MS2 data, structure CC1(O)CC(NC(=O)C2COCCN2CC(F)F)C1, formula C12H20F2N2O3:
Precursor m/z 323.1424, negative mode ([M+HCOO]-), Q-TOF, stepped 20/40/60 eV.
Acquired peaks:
97.0402 (3, C4H5N2O-), 108.0335 (5, C5H4N2O-), 123.0564 (18, C6H7N2O-), 153.0671 (34, C7H9N2O2-), 173.0734 (68, C7H10FN2O2-), 193.0802 (10, C7H11F2N2O2-), 257.1308 (100, C12H18FN2O3-), 277.1371 (83, C12H19F2N2O3-)
